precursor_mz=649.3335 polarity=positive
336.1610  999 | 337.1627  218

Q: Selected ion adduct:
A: [2M+Na]+
Q: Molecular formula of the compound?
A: C16H27NO3S
Q: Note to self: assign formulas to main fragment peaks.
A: 336.1610 C16H27NNaO3S+
Q: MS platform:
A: Bruker timsTOF Pro 2
Q: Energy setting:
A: 40 eV
Q: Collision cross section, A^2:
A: 255.8
